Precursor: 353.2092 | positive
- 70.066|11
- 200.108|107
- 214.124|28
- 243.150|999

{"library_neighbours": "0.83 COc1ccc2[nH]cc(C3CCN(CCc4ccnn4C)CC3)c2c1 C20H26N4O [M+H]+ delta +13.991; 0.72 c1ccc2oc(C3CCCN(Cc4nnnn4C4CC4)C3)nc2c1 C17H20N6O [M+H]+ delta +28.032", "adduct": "[M+H]+", "candidate_formulas": "C19H24N6O (+2.2 ppm), C17H29N4O2P (-2.5 ppm), C19H32N2S2 (+3.5 ppm), C15H32N2O5S (-3.6 ppm), C13H26F2N6O3 (-4.3 ppm); 36 CHNOPSFCl formulas within 10 ppm", "formula": "C19H24N6O", "groups": "methoxy, tertiary amine, benzene ring, indole, piperidine", "smiles": "COc1ccc2[nH]cc(C3CCN(Cc4nnnn4C4CC4)CC3)c2c1", "instrument": "Bruker timsTOF Pro 2", "collision_energy": "20 eV", "ccs": "193.7"}
